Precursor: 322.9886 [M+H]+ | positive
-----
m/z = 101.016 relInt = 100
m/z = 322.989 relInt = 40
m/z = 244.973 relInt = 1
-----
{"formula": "C13H7ClN2O4S", "rdbe": "11", "smiles": "N(C(=O)c1c(O)c2cc(Cl)ccc2oc1=O)c1nccs1", "instrument": "Orbitrap ID-X", "collision_energy": "20% (normalized)"}
